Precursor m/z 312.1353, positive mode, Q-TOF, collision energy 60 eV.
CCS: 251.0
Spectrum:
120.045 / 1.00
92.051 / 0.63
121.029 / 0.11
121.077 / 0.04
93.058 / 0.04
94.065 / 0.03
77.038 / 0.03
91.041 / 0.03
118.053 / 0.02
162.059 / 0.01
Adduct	[M+H]+
Precursor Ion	C17H18N3O3+
Fragments	121.077 C7H9N2+, 120.045 C7H6NO+, 92.051 C6H6N+
Formula	C17H17N3O3
Rdbe	11
Smiles	CNC(=O)c1ccc(NC(=O)c2ccc(NC(C)=O)cc2)cc1
Name	4-(4-acetamidobenzamido)-N-methylbenzamide
